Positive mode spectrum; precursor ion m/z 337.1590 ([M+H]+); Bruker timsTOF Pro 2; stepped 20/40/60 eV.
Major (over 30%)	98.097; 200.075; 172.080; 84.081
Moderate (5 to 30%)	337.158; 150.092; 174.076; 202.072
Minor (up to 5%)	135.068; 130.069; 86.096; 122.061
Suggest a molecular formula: C17H24N2O3S
Substructures: amide; methoxy; thioether; benzene ring; piperidine
Resolved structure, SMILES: COc1ccc(C)cc1NC(=O)CSCC(=O)N1CCCCC1
